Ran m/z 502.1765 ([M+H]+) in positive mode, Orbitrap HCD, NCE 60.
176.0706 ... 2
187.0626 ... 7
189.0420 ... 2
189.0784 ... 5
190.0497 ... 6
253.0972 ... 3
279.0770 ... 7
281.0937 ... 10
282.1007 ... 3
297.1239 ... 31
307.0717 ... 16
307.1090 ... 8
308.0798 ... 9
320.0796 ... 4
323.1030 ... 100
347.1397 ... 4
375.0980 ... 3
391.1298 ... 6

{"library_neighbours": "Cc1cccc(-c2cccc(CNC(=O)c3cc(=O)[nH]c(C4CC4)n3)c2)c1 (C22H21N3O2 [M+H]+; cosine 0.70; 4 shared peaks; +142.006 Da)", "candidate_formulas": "C22H33FN3O3PS2 (+1.4 ppm), C28H24FN3O5 (-1.5 ppm), C18H34Cl2N5O5P (+3.5 ppm), C18H33FN3O8PS (-3.5 ppm); 184 CHNOPSFCl formulas within 5 ppm", "formula": "C28H24FN3O5", "fragments": "323.1030 C18H15N2O4+; 307.0717 C17H11N2O4+; 297.1239 C17H17N2O3+", "class": "Organooxygen compounds / Ethers", "smiles": "COc1cc2nccc(Oc3ccc(NC(=O)C4(C(=O)Nc5ccc(F)cc5)CC4)cc3)c2cc1OC", "name": "Cabozantinib"}
